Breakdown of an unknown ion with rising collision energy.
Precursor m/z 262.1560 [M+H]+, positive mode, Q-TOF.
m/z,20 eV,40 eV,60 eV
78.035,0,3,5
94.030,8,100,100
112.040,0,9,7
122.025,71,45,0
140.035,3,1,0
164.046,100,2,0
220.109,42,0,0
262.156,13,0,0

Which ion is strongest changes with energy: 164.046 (C7H6N3O2+) at the low end, 94.030 (C5H4NO+) at the high end.
FRAGMENTS: 220.109 C11H14N3O2+, 164.046 C7H6N3O2+, 94.030 C5H4NO+
FORMULA: C14H19N3O2
SMILES: CC(C)Oc1cccnc1-c1nc(C(C)(C)C)no1
NAME: 2-(3-tert-butyl-1,2,4-oxadiazol-5-yl)-3-(propan-2-yloxy)pyridine
